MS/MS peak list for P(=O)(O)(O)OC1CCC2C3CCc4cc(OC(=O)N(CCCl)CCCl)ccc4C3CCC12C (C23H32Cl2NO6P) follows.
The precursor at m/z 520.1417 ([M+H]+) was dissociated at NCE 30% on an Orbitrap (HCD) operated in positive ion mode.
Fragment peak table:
M/Z|intensity|assignment
326.0712|97|C16H18Cl2NO2+
300.0563|68|
174.0584|47|
167.9977|1000|C5H8Cl2NO+
147.1167|70|C11H15+
135.1166|270|C10H15+
70.0285|48|C3H4NO+
62.9993|313|CH4OP+
